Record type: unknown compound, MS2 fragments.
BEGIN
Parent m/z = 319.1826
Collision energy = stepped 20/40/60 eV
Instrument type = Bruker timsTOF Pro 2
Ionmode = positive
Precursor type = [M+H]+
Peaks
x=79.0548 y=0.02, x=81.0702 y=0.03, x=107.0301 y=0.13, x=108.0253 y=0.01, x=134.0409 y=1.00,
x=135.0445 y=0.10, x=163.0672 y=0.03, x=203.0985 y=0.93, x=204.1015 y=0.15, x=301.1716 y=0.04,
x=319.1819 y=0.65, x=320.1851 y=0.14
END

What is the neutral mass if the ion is [M+H]+? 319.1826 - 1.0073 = 318.1753 Da.
Considering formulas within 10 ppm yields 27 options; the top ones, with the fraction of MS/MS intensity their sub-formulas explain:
C19H27O2P +1.4 ppm, 45%
C18H23FN2O2 +3.0 ppm, 95%
C11H20F2N8O +7.9 ppm, 55%
C13H26N4O3S +8.7 ppm, 80%
C16H31O2PS -9.2 ppm, 41%
Fragment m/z 107.0301 (C7H4F+) is derivable from C18H23FN2O2 only; C13H26N4O3S lacks the atoms for it.
C18H23FN2O2 (+3.0 ppm, RDBE 8) gives the best fit to the product ions.
Main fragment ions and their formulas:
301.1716 C18H22FN2O+, loss of water (H2O)
203.0985 C12H12FN2+, loss of C6H12O2
134.0409 C8H5FN+, loss of C10H19NO2
107.0301 C7H4F+, loss of C11H20N2O2
Bond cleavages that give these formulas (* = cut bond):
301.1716 *C1(C)CCOCC1C1CCCN1Cc1ccc(C#N)c(F)c1
203.0985 *C1CCCN1Cc1ccc(C#N)c(F)c1
134.0409 *Cc1ccc(C#N)c(F)c1
107.0301 *Cc1ccc(*)c(F)c1
Final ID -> CC1(O)CCOCC1C1CCCN1Cc1ccc(C#N)c(F)c1 | C18H23FN2O2
